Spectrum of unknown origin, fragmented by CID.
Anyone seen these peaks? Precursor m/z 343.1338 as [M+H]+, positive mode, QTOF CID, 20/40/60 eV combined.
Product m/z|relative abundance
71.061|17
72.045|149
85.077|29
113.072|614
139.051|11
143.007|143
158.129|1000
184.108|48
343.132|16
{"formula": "C15H20ClFN4O2", "smiles": "CN(C)C(=O)N1CCN(C(=O)NCc2ccc(Cl)cc2F)CC1", "name": "N4-[(4-chloro-2-fluorophenyl)methyl]-N1,N1-dimethylpiperazine-1,4-dicarboxamide"}
